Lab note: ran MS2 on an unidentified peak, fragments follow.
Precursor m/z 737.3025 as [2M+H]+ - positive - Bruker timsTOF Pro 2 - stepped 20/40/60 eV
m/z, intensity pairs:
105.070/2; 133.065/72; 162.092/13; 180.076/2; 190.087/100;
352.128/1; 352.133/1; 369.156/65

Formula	C19H20N4O4
Smiles	Cc1cc(C)cc(C(=O)NCC(=O)Nc2cc(C(N)=O)cc(C(N)=O)c2)c1
